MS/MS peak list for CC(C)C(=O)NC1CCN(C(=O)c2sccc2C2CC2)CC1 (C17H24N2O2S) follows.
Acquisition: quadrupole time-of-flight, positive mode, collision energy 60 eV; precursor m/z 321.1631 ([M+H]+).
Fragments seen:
# Big peaks, 30-100%
79.0545; 123.0271 [C7H7S+]
# Mid-size peaks, 5-30%
77.0388; 97.0112 [C5H5S+]
# Small peaks, 0-5%
121.0109 [C7H5S+]; 151.0222 [C8H7OS+]
